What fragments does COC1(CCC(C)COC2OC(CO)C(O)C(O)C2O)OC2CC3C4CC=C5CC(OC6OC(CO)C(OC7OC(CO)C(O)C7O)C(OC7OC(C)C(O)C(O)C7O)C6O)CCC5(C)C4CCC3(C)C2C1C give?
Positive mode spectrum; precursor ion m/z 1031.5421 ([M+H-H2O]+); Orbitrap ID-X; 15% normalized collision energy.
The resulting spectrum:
Intense: 413.306, 293.124, 395.295
Moderate: 257.102, 239.092, 309.119, 129.055, 431.316, 575.358, 275.113, 111.044, 721.415, 273.097, 147.065, 85.028
